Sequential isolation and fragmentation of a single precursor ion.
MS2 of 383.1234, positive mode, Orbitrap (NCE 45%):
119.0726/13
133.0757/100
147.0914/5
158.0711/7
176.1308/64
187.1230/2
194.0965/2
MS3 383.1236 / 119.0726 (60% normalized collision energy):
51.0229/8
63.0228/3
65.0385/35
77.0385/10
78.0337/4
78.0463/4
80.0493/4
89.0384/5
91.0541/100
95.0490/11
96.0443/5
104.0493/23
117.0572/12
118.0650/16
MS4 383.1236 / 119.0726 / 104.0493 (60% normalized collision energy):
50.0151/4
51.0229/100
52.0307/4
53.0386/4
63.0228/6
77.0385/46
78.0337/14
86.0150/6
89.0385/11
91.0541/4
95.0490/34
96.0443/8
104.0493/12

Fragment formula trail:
C18H21F2N2O3S+, minus C10H12F2NO3S gives C8H9N+, minus CH3 gives C7H6N+
1. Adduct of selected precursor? [M+H]+
2. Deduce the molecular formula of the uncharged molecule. C18H20F2N2O3S
3. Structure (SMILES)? CCCN1Cc2cccc(NS(=O)(=O)c3ccccc3OC(F)F)c2C1
